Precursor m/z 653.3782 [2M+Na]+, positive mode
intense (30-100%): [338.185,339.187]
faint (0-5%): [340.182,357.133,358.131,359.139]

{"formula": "C18H25N3O2", "instrument": "Bruker timsTOF Pro 2", "collision_energy": "20 eV", "ccs": "256.1"}
